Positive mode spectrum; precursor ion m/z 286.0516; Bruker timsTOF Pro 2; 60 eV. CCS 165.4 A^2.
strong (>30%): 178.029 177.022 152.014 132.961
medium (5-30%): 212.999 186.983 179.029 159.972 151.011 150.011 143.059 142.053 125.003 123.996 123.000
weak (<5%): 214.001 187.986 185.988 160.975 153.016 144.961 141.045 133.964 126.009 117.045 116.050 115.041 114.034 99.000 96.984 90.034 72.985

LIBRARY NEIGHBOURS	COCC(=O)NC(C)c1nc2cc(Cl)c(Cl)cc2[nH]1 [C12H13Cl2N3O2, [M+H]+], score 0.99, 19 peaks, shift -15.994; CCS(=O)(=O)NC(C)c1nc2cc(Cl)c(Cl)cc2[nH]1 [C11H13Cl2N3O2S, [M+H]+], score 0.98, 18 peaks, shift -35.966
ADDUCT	[M+H]+
CANDIDATE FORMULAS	C8H14ClFN3O3P (-0.7 ppm), C12H13Cl2N3O (+2.7 ppm), C15H11NO3S (-5.8 ppm), C7H13ClFN5O2S (-6.8 ppm); 46 CHNOPSFCl formulas within 10 ppm
FORMULA	C12H13Cl2N3O
FRAGMENTS	212.999 C9H7Cl2N2+, 186.983 C7H5Cl2N2+, 177.022 C9H6ClN2+, 142.053 C9H6N2+
SMILES	CCC(=O)NC(C)c1nc2cc(Cl)c(Cl)cc2[nH]1
